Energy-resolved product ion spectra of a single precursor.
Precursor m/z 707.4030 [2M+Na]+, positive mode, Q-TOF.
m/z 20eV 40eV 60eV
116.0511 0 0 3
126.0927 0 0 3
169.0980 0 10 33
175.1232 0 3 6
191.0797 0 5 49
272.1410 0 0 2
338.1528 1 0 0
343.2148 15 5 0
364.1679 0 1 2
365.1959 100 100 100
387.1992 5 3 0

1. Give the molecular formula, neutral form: C19H26N4O2
2. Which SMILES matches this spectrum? CC(C)N(Cc1ccc(C#N)cc1)C(=O)NCCC(=O)N1CCCC1
3. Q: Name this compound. 1-[(4-cyanophenyl)methyl]-3-[3-oxo-3-(pyrrolidin-1-yl)propyl]-1-(propan-2-yl)urea
